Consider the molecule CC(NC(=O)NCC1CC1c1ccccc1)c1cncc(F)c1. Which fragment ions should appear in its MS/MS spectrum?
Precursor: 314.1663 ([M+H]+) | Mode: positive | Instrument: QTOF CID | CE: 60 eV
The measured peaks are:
DOMINANT: [91.055 97.033 98.040 124.044 124.056 167.062]
INTERMEDIATE: [77.040 96.025 115.055 116.062 129.071 139.067 152.039]
MINOR: [68.050 103.055 104.050 122.041 128.063 131.086 141.083]
Collision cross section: 167.1
